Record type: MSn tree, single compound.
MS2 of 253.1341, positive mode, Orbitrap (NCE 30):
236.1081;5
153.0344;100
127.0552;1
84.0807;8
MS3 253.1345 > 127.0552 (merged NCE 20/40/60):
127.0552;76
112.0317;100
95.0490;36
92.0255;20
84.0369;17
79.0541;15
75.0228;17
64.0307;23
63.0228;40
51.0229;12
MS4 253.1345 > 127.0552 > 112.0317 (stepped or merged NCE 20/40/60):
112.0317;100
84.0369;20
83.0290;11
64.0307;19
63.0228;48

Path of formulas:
C13H18FN2O2+ -(C6H10N2O)-> C7H8FO+ -(CH3)-> C6H5FO+
adduct	[M+H]+
formula	C13H17FN2O2
smiles	COc1ccc(C(=O)NCC2(CN)CC2)cc1F
